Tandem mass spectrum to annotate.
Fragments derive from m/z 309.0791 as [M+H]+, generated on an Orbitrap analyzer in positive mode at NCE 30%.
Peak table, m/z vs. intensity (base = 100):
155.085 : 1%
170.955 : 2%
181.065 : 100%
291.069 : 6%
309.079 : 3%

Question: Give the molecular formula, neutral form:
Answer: C18H13ClN2O
Question: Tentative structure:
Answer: O=C(Nc1ccc(Cl)cn1)c1ccc2c3c(cccc13)CC2
Question: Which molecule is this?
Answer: N-(5-chloro-2-pyridinyl)-1,2-dihydro-5-acenaphthylenecarboxamide
